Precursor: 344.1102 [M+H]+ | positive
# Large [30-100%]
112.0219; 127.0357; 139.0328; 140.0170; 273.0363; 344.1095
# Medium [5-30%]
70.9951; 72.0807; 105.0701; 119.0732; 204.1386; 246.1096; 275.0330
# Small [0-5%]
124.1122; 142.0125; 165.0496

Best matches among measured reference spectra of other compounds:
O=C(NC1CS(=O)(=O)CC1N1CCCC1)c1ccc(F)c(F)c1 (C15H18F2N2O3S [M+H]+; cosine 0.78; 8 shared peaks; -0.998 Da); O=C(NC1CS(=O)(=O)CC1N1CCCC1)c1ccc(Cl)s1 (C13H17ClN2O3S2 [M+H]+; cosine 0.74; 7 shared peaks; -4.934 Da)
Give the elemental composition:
C14H21N3O3S2
Molecular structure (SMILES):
Cc1nc(C)c(C(=O)NC2CS(=O)(=O)CC2N2CCCC2)s1
Exam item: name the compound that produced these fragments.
N-[1,1-dioxo-4-(pyrrolidin-1-yl)-1lambda6-thiolan-3-yl]-2,4-dimethyl-1,3-thiazole-5-carboxamide
Which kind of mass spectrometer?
Bruker timsTOF Pro 2
Collision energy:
20/40/60 eV combined
CCS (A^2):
181.3
